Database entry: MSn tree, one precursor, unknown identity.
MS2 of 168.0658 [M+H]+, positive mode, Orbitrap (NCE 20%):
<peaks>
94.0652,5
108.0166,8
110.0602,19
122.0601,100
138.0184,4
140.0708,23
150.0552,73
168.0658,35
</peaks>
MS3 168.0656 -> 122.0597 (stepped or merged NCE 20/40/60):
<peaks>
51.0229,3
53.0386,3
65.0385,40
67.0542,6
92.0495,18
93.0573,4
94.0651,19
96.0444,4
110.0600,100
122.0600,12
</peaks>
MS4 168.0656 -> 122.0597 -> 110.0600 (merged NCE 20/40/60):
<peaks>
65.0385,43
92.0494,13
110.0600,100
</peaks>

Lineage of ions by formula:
C8H10NO3+ -(CH2O2)-> C7H8NO+ -(C)-> C6H8NO+
Q: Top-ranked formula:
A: C8H9NO3
Q: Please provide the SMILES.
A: Cc1cccn(CC(=O)O)c1=O
